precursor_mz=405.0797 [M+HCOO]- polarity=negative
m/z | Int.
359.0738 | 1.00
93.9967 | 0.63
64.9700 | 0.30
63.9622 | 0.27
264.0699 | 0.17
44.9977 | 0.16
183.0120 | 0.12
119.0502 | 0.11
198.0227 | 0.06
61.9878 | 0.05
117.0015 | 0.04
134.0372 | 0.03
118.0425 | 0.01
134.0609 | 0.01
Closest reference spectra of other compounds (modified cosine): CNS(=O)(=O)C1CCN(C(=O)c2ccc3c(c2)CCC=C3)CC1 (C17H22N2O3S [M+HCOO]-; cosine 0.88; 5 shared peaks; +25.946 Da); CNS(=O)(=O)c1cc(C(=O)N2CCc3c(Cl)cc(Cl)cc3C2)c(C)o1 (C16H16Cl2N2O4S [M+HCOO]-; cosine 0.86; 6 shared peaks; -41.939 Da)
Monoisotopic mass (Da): 360.0814
Candidate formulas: C14H20N2O5S2 (+0.4 ppm), C9H18ClF5N4OS (+1.4 ppm), C16H15F3O6 (-1.6 ppm), C20H10F2N4O (-2.1 ppm), C14H15ClF2N4O3 (+4.0 ppm); 64 CHNOPSFCl formulas within 5 ppm
Which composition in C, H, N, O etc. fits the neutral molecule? C14H20N2O5S2
Can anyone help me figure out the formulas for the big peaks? 359.0738 C14H19N2O5S2-; 264.0699 C13H14NO3S-; 93.9967 CH4NO2S-; 64.9700 HO2S-; 63.9622 O2S-
Degrees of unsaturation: 6
Which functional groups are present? sulfonamide, benzene ring, piperidine
Any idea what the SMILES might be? CNS(=O)(=O)C1CCN(S(=O)(=O)c2cccc3c2OCC3)CC1
Instrument: Orbitrap ID-X, MSn scans merged into one pseudo-MS2
Collision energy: merged NCE 15/20/40/60
